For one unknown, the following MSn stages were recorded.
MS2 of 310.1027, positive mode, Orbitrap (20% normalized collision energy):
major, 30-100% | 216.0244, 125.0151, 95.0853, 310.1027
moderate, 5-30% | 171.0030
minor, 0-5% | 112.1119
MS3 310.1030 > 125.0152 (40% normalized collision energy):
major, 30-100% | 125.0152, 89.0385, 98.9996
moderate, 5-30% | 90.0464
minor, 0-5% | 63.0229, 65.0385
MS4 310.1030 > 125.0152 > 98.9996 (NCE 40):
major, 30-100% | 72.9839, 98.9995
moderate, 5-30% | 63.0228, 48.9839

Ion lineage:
C16H21ClNOS+ -(C9H15NOS)-> C7H6Cl+ -(C2H2)-> C5H4Cl+
Ionized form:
[M+H]+
Chemical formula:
C16H20ClNOS
Top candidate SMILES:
c1ccc(CSCC(=O)NC2CC3CCC2C3)c(Cl)c1
